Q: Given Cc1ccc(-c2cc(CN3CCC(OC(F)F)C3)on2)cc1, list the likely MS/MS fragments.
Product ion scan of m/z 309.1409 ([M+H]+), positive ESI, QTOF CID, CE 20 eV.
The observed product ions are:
Peak m/z	height
82.0655	0.03
102.0717	0.06
106.0655	0.03
140.1434	0.04
150.0730	1.00
155.0276	0.03
172.0762	0.17
174.0879	0.02
176.0520	0.06
213.1391	0.14
241.1344	0.08
309.1413	0.34
CCS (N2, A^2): 177.9
